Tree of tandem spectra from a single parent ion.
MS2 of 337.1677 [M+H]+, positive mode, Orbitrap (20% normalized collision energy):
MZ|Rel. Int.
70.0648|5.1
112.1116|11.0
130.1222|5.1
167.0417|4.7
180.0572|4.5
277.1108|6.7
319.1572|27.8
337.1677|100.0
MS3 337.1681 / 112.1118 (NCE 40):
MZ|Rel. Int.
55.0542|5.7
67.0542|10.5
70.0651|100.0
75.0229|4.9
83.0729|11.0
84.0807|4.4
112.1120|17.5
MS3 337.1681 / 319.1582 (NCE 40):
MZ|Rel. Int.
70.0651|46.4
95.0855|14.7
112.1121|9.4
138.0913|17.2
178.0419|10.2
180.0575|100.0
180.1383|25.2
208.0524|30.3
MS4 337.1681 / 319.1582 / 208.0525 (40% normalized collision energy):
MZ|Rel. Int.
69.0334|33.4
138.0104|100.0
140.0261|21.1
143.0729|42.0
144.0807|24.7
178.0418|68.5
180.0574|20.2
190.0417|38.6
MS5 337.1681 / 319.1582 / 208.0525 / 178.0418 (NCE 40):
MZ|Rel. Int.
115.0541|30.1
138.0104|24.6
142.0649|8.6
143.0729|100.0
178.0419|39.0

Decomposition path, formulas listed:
C18H26ClN2O2+, minus C11H12ClNO2 gives C7H14N+
C18H26ClN2O2+, minus H2O gives C18H24ClN2O+, minus C7H13N gives C11H11ClNO+, minus CH2O gives C10H9ClN+
{"formula": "C18H25ClN2O2", "smiles": "CC(O)CC1CCCN1C(=O)C1CCN(c2ccccc2Cl)C1"}
